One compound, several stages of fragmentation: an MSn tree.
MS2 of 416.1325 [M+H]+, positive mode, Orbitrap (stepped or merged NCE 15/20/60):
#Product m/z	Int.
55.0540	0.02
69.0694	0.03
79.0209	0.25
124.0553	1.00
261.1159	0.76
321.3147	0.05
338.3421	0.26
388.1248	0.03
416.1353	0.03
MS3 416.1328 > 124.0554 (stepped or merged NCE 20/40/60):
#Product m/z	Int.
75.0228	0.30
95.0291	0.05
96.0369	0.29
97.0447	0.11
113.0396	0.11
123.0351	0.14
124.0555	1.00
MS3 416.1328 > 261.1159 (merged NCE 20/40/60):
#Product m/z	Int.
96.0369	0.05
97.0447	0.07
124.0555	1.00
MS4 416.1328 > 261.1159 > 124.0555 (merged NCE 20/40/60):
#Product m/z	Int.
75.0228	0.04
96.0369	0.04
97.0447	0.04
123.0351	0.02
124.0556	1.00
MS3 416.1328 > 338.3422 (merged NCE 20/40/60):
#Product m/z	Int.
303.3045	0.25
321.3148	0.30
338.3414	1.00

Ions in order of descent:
C22H23FNO4S+ -(C15H16O4S)-> C7H7FN+
1. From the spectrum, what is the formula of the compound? C22H22FNO4S
2. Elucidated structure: Cc1ccc(S(=O)(=O)N(CC(O)COc2ccccc2)c2ccc(F)cc2)cc1
